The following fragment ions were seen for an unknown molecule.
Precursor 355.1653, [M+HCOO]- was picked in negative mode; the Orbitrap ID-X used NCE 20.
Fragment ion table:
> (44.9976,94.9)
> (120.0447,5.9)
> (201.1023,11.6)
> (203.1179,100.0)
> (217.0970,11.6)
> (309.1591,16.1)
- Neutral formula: C19H22N2O2
- Tentative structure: O=C(NC(c1ccccc1)C(O)c1ccccc1)C1CCCN1
